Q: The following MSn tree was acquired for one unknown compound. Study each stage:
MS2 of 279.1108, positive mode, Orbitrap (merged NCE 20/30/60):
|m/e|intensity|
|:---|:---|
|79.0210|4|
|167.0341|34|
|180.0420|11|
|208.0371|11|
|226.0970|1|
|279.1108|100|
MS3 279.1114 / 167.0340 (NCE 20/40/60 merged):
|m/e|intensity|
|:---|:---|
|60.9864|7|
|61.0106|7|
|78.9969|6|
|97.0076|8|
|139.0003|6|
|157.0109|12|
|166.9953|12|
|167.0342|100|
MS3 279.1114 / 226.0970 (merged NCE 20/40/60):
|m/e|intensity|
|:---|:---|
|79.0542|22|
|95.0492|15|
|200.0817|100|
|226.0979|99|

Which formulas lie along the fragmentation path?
C15H16N2NaO2+, minus C6H10NO gives C9H6NNaO+
- What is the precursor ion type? [M+Na]+
- Empirical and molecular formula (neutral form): C15H16N2O2
- Give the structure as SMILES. C1C(C)CN1C(=O)COc1cccc2cccnc12
